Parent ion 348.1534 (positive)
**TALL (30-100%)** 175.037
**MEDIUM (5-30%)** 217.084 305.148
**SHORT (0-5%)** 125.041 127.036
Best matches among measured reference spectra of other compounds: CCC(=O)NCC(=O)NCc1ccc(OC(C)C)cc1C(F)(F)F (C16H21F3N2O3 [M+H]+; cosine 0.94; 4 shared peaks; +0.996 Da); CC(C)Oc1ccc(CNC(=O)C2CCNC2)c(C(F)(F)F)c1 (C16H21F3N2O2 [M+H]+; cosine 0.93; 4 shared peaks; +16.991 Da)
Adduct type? [M+H]+
Neutral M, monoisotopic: 347.1457
Identify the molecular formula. C15H20F3N3O3
Losses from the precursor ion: CHNO (isocyanic acid) to 305.148
Q: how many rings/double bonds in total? 6
Top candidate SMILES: CC(C)Oc1ccc(CNC(=O)C(C)NC(N)=O)c(C(F)(F)F)c1
MS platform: Bruker timsTOF Pro 2
Collision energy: stepped 20/40/60 eV
CCS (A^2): 184.2
